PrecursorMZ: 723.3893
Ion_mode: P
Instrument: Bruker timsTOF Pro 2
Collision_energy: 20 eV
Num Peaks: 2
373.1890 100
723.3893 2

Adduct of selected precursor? [2M+Na]+
Provide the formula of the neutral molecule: C22H26N2O2
What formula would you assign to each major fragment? 373.1890 C22H26N2NaO2+
Anyone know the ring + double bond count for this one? 11
